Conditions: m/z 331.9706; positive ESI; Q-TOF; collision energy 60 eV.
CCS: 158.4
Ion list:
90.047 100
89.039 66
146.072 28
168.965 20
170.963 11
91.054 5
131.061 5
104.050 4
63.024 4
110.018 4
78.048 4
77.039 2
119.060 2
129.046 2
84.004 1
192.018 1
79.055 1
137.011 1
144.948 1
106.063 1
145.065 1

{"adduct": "[M+H]+", "precursor_ion": "C10H11BrN3O3S+", "fragments": "168.965 C7H6Br+; 90.047 C7H6+; 89.039 C7H5+", "diagnostic_ions": "77.039 = phenyl", "formula": "C10H10BrN3O3S", "smiles": "Cc1nc(NS(=O)(=O)c2ccc(C)c(Br)c2)no1", "name": "3-bromo-4-methyl-N-(5-methyl-1,2,4-oxadiazol-3-yl)benzene-1-sulfonamide"}
